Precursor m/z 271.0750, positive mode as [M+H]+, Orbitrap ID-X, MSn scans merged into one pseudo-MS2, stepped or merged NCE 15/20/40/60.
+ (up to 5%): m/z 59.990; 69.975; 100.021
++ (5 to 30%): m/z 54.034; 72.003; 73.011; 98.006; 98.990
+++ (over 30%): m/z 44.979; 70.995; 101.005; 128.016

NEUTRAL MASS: 270.0674
CANDIDATE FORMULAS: C11H14N2O4S (+1.1 ppm), C19H10O2 (-1.3 ppm), C10H12FN4O2P (-1.7 ppm), C9H16FO6P (+3.2 ppm); 19 CHNOPSFCl formulas within 5 ppm
FORMULA: C11H14N2O4S
RDBE: 6
GROUPS: carboxylic acid, amide, methoxy
SMILES: COc1nscc1CN(C)C(=O)C1(C(=O)O)CC1
